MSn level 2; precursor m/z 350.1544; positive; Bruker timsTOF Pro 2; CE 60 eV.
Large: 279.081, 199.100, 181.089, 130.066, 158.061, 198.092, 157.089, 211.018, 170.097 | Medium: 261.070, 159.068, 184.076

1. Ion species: [M+H]+
2. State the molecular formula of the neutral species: C17H23N3O3S
3. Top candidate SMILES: C1C=CCC2(C1)CCCN(c1ccc(S(N)(=O)=O)cc1C(N)=O)C2
